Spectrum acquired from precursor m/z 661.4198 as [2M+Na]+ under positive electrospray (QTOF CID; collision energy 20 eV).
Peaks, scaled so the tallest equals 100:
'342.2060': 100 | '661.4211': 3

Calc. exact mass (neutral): 319.2147. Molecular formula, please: C19H29NO3. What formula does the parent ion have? C38H58N2NaO6+.
